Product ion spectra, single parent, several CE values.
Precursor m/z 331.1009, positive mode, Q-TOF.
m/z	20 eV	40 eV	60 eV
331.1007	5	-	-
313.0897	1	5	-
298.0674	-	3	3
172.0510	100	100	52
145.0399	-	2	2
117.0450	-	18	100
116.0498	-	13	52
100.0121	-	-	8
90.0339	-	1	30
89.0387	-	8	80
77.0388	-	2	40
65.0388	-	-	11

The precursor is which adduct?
[M+H]+
From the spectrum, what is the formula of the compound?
C16H12F2N4O2
Molecular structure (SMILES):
COc1c(F)cc(NC(=O)c2cnn(-c3ccccc3)n2)cc1F
